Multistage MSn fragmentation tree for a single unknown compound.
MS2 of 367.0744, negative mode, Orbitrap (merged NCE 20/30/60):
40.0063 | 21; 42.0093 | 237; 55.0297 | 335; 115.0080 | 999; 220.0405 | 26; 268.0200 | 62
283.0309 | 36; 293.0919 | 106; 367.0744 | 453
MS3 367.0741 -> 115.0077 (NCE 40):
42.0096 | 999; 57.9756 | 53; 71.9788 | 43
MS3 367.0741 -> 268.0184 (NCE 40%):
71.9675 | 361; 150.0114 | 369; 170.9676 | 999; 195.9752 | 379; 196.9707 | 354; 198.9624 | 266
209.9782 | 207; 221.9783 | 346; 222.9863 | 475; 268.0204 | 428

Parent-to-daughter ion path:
C14H16ClN6O2S- -(C12H13ClN2O2)-> C2H3N4S-
{"adduct": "[M-H]-", "formula": "C14H17ClN6O2S", "smiles": "Cn1nnnc1SCC(=O)Nc1cc(Cl)ccc1N1CCOCC1", "name": "N-[5-chloro-2-(morpholin-4-yl)phenyl]-2-[(1-methyl-1H-tetrazol-5-yl)sulfanyl]acetamide"}
